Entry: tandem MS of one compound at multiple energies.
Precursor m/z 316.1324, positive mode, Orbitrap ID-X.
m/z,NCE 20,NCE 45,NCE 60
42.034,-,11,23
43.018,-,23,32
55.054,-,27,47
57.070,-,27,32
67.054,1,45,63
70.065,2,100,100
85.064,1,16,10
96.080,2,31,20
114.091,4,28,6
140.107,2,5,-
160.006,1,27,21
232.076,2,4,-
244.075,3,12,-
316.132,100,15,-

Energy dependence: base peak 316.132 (C13H22N3O4S+) at low CE -> 70.065 (C4H8N+) at high CE.
{"adduct": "[M+H]+", "fragments": "244.075 C9H14N3O3S+, 160.006 C5H6NO3S+, 114.091 C6H12NO+, 96.080 C6H10N+, 85.064 C5H9O+, 70.065 C4H8N+, 67.054 C5H7+, 57.070 C4H9+", "formula": "C13H21N3O4S", "smiles": "Cc1noc(C)c1S(=O)(=O)NC1CN(C2CCOCC2)C1"}
